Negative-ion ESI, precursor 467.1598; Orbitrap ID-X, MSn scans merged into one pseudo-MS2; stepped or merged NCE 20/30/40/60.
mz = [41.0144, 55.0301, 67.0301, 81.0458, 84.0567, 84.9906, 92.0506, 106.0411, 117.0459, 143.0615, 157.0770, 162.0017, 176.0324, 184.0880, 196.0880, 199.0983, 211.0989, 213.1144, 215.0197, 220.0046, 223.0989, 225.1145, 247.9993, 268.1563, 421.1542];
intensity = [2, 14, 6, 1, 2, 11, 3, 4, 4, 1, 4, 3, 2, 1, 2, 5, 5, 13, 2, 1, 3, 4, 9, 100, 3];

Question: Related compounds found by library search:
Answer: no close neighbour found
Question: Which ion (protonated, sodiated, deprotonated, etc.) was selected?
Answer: [M+HCOO]-
Question: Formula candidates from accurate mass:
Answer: C22H23ClN6O (-1.4 ppm), C15H31FO10S (-1.4 ppm), C17H23ClF4N6 (+1.7 ppm), C12H32ClN6O4PS (-3.8 ppm); 94 CHNOPSFCl formulas within 5 ppm
Question: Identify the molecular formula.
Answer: C22H23ClN6O
Question: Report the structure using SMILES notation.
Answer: Cc1cc(Nc2ccccc2)nc(N2CCN(C(=O)Nc3ccc(Cl)cc3)CC2)n1
Question: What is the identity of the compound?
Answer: N-(4-CHLOROPHENYL)-4-[4-METHYL-6-(PHENYLAMINO)PYRIMIDIN-2-YL]PIPERAZINE-1-CARBOXAMIDE
